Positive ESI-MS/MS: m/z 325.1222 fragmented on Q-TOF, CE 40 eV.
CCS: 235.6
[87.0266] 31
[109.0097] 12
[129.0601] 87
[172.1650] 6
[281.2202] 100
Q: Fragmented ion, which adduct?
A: [M+H]+
Q: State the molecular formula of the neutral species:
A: C15H20N2O4S
Q: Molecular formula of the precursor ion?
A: C15H21N2O4S+
Q: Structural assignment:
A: CC1CN(C(=O)NCc2cccc(C(=O)O)c2)CCS(=O)C1
